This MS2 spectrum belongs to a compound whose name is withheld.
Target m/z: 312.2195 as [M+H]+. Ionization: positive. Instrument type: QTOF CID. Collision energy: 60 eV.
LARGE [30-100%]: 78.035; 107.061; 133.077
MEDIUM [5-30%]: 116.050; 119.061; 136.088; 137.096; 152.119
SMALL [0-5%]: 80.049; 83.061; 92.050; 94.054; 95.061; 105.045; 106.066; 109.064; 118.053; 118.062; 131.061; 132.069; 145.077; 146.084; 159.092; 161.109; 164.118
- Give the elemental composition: C18H25N5
- Identify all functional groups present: aniline nitrogen; pyridine; piperidine; pyrimidine
- Structure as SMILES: Cc1cc(NC2CCN(c3ccccn3)CC2)nc(C(C)C)n1
